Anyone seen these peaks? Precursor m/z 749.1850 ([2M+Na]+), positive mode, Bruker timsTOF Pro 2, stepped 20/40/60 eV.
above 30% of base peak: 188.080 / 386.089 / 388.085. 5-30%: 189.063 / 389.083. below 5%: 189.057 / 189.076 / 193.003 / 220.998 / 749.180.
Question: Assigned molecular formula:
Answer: C17H18ClN3O4
Question: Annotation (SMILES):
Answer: COc1ccc(C(NC(=O)c2cc(C3CC3)n(C)n2)C(=O)O)cc1Cl
